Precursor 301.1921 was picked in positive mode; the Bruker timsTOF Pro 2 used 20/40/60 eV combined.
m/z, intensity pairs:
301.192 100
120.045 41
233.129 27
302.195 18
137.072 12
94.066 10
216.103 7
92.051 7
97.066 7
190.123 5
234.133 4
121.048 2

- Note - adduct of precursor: [M+H]+
- Molecule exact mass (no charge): 300.1838
- Precursor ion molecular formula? C18H25N2O2+
- Which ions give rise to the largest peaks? 233.129 C13H17N2O2+; 216.103 C13H14NO2+; 190.123 C12H16NO+; 137.072 C7H9N2O+; 120.045 C7H6NO+; 97.066 C6H9O+; 94.066 C6H8N+; 92.051 C6H6N+
- Peak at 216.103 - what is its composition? C13H14NO2+
- For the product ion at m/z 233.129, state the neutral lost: C5H8
- Assigned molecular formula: C18H24N2O2
- Unsaturation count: 8
- Moieties: amide, benzene ring
- Elucidated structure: c1(NC(=O)C2CC2(C)C)ccc(C(=O)NC2CCCC2)cc1
